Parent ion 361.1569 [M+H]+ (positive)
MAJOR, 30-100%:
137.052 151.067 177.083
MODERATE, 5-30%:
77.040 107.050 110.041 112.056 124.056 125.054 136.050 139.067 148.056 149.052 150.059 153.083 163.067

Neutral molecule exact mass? 360.1485. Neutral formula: C19H21FN2O4. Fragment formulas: 177.083 C10H10FN2+; 151.067 C8H8FN2+; 137.052 C7H6FN2+. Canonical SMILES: COc1ccc(OCC(O)CN2CCC(=O)Nc3cc(F)ccc32)cc1. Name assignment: 8-fluoro-5-[2-hydroxy-3-(4-methoxyphenoxy)propyl]-2,3,4,5-tetrahydro-1H-1,5-benzodiazepin-2-one. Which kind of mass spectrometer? Bruker timsTOF Pro 2. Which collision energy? 60 eV. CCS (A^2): 183.8.
